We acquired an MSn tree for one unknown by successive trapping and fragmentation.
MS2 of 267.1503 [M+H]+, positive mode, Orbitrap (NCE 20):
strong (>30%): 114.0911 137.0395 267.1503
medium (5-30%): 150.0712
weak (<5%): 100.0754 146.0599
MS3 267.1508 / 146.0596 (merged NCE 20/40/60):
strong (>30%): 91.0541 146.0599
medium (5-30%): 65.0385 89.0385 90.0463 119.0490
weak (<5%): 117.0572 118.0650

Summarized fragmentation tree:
C14H20FN2O2+, minus C5H12FNO gives C9H8NO+
Composition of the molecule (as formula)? C14H19FN2O2
What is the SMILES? O1CCN(C)CC1CNC(=O)c1ccc(F)c(C)c1
